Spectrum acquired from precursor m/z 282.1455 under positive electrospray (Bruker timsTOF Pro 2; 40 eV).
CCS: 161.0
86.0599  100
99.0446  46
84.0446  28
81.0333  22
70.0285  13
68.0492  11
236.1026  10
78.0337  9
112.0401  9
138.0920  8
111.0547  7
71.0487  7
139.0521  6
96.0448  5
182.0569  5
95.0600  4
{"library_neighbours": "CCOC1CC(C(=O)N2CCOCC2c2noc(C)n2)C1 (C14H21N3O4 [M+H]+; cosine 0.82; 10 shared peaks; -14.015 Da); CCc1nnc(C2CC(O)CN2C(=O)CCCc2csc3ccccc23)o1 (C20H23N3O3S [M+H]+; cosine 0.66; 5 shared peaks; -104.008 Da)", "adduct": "[M+H]+", "candidate_formulas": "C13H19N3O4 (+2.4 ppm), C14H15N7 (-2.4 ppm), C14H20FN3S (+7.2 ppm); 17 CHNOPSFCl formulas within 10 ppm", "formula": "C13H19N3O4", "precursor_ion": "C13H20N3O4+", "fragments": "99.0446 C5H7O2+; 86.0599 C4H8NO+; 84.0446 C4H6NO+; 81.0333 C5H5O+; 70.0285 C3H4NO+", "groups": "amide; morpholine", "smiles": "CCOC1CC(C(=O)N2CCOCC2c2ncon2)C1"}
